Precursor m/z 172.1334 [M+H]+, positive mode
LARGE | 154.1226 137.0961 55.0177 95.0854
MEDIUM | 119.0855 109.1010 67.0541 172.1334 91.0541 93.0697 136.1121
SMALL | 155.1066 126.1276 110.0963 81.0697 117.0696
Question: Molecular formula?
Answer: C9H17NO2
Question: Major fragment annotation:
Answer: 154.1226 C9H16NO+, 137.0961 C9H13O+, 119.0855 C9H11+, 95.0854 C7H11+, 55.0177 C3H3O+
Question: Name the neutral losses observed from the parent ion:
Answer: H2O (water) to 154.1226
Question: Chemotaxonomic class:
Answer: Organic acids and derivatives > Carboxylic acids and derivatives > Amino acids, peptides, and analogues
Question: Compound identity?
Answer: gabapentin
Question: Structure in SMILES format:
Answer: NCC1(CC(=O)O)CCCCC1
Question: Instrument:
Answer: Orbitrap ID-X
Question: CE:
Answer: NCE 30%
